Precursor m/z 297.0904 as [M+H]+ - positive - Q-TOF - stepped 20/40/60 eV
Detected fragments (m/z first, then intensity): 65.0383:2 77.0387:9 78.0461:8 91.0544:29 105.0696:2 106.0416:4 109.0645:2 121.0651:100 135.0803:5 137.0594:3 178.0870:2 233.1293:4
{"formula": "C13H16N2O4S", "smiles": "CCc1noc(CS(=O)(=O)Cc2cccc(OC)c2)n1", "name": "3-ethyl-5-{[(3-methoxyphenyl)methanesulfonyl]methyl}-1,2,4-oxadiazole"}
